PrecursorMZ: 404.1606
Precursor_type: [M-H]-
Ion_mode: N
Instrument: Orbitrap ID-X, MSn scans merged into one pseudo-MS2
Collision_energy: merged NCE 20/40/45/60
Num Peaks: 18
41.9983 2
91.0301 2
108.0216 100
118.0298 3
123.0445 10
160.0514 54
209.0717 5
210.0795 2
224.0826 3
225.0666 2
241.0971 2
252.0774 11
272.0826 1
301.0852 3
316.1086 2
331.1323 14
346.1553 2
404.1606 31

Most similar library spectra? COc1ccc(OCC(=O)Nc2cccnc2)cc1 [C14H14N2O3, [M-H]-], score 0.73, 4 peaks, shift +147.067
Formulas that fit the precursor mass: C18H23F4N3O3 (+0.8 ppm), C23H26ClF2NO (+1.9 ppm), C23H23N3O4 (-2.4 ppm), C14H30F2N3O4PS (+4.0 ppm), C15H24FN5O7 (+4.7 ppm); 59 CHNOPSFCl formulas within 5 ppm
Elemental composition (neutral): C23H23N3O4
Any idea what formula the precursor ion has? C23H22N3O4-
Write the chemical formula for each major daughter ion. 252.0774 C14H10N3O2-, 160.0514 C8H6N3O-, 108.0216 C6H4O2-
Structural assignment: COc1ccc(OCC(=O)Nc2c(C#N)c(C)c(C)n2-c2ccc(OC)cc2)cc1
